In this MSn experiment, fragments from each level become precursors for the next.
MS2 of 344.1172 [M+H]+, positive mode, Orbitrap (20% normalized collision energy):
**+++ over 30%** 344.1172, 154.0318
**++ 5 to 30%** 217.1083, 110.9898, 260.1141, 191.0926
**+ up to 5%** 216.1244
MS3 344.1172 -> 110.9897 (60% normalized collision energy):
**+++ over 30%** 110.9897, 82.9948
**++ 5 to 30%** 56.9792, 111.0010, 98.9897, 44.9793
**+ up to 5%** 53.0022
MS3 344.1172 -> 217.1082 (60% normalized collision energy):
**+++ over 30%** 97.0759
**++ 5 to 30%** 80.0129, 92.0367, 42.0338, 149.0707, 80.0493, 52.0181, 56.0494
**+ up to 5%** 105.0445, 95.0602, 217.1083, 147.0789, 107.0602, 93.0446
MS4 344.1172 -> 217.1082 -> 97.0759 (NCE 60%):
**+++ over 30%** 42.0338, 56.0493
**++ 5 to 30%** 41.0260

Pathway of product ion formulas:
C16H18N5O2S+ -(C11H15N5O)-> C5H3OS+
C16H18N5O2S+ -(C5H5NOS)-> C11H13N4O+ -(C6H4N2O)-> C5H9N2+
{"formula": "C16H17N5O2S", "smiles": "Cc1cc(C)n(-c2ccc(=O)n(CCNC(=O)c3cccs3)n2)n1"}
